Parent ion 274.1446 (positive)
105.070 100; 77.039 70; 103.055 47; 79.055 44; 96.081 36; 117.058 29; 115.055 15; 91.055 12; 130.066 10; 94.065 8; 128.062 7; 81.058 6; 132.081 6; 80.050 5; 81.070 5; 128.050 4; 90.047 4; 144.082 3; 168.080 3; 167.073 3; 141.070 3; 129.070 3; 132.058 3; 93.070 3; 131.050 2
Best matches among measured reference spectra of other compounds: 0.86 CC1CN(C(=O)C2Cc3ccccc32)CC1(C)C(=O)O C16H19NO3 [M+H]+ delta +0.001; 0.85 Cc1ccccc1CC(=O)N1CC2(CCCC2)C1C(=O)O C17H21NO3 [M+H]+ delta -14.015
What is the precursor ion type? [M+H]+
State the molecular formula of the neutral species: C16H19NO3
What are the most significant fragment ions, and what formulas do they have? 105.070 C8H9+, 103.055 C8H7+, 96.081 C6H10N+, 79.055 C6H7+, 77.039 C6H5+
Structural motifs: carboxylic acid, amide, benzene ring, piperidine
Name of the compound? rac-(2R,4R)-1-{bicyclo[4.2.0]octa-1,3,5-triene-7-carbonyl}-2-methylpiperidine-4-carboxylic acid
Compound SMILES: C(=O)(O)C1CCN(C(=O)C2Cc3ccccc32)C(C)C1
MS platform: Bruker timsTOF Pro 2
Which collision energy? 60 eV
Collision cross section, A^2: 163.5
